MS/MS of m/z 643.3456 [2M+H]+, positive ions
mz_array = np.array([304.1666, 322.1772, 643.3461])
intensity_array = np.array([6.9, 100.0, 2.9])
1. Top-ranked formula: C16H23N3O4
2. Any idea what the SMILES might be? OCC1C(=O)N(C)CCN1C(=O)c1cc(O)nc(CC(C)C)c1
3. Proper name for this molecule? 4-[2-hydroxy-6-(2-methylpropyl)pyridine-4-carbonyl]-3-(hydroxymethyl)-1-methylpiperazin-2-one
4. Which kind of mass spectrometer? Bruker timsTOF Pro 2
5. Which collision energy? 20 eV
6. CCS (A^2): 247.8
